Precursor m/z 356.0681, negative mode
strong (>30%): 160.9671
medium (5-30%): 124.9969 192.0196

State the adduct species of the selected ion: [M-H]-
Formula: C14H17Cl2N5O2
Elemental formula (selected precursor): C14H16Cl2N5O2-
Identify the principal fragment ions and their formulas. 160.9671 C5H3Cl2N2-
Can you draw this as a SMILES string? Cn1c(C2CC(O)C(CNc3ncc(Cl)cc3Cl)C2)n[nH]c1=O
MS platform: Bruker timsTOF Pro 2
CE: 40 eV
Collision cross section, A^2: 195.1
